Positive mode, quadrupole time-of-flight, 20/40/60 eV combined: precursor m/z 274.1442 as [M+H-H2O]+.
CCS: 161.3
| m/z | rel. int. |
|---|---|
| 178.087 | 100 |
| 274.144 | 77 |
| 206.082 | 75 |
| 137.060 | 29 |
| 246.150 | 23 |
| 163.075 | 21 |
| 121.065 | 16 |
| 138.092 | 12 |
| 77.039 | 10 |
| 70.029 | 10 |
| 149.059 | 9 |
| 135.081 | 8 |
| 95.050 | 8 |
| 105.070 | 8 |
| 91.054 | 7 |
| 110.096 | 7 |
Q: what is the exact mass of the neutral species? 291.1471
Which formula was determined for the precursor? C16H20NO3+
Which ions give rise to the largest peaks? 246.150 C15H20NO2+; 206.082 C11H12NO3+; 178.087 C10H12NO2+; 163.075 C10H11O2+; 138.092 C8H12NO+; 137.060 C8H9O2+; 121.065 C8H9O+; 77.039 C6H5+
How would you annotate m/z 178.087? C10H12NO2+
What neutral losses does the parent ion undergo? CO (carbon monoxide) to 246.150
Anything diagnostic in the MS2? 121.065 = methoxybenzyl; 77.039 = phenyl
Formula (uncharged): C16H21NO4
What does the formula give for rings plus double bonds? 7
Substructure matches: amide; alcohol; methoxy; benzene ring
Q: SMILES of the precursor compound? COc1ccc2c(c1)OCCN(C(=O)C(C)(O)C1CC1)C2
What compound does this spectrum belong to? 2-cyclopropyl-2-hydroxy-1-(8-methoxy-2,3,4,5-tetrahydro-1,4-benzoxazepin-4-yl)propan-1-one
